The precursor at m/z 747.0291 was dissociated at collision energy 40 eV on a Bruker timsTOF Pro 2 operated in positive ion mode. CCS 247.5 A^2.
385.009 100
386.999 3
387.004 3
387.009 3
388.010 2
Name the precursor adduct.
[2M+Na]+
Give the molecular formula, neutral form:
C16H11FN2O3S2
